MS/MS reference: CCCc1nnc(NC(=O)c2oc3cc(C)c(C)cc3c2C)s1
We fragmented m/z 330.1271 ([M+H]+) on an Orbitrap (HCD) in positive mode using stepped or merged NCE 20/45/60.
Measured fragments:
91.0538|0.08
116.0617|0.06 <C9H8+>
129.0695|0.02 <C10H9+>
131.0852|0.18 <C10H11+>
187.0753|1.00 <C12H11O2+>
330.1272|0.52 <C17H20N3O2S+>
